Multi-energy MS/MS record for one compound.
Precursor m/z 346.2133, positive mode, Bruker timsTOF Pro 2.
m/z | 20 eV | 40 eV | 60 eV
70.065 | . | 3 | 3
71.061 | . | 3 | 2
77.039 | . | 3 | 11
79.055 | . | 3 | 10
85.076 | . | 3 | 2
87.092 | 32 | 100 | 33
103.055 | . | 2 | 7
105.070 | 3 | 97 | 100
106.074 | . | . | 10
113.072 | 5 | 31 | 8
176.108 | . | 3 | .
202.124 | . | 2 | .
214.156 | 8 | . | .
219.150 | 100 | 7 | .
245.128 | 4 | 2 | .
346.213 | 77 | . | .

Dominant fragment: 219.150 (C13H19N2O+) at low energy, 105.070 (C8H9+) at high energy.
ADDUCT	[M+H]+
FRAGMENTS	219.150 C13H19N2O+, 113.072 C5H9N2O+, 105.070 C8H9+, 87.092 C4H11N2+, 79.055 C6H7+, 77.039 C6H5+
FORMULA	C19H27N3O3
SMILES	Cc1ccccc1CC(=O)N1CCN(C(=O)NCC2CCCO2)CC1
